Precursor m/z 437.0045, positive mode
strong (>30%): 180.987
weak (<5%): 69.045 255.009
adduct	[M+H]+
neutral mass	435.9971
formula	C20H15Cl3N2OS
precursor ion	C20H16Cl3N2OS+
class	Benzothiophenes / 1-benzothiophenes
smiles	n1(CC(OCc2csc3c(Cl)cccc23)c2ccc(Cl)cc2Cl)ccnc1
name	Sertaconazole
instrument	Orbitrap ID-X
collision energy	45% (normalized)
